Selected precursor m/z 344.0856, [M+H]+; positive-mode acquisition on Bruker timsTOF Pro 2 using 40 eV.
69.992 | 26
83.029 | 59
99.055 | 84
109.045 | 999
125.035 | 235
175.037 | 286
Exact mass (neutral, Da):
343.0780
Which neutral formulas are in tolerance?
C14H12F3N3O4 (+1.0 ppm), C14H15F2N3O3S (-5.5 ppm), C7H17F4N5O2S2 (+6.8 ppm); 91 CHNOPSFCl formulas within 10 ppm
Neutral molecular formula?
C14H12F3N3O4
Identify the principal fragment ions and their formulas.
175.037 C8H6F3O+, 125.035 C5H5N2O2+, 99.055 C4H7N2O+
2D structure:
Cc1cc(NC(=O)C(=O)NCc2ccccc2OC(F)(F)F)no1
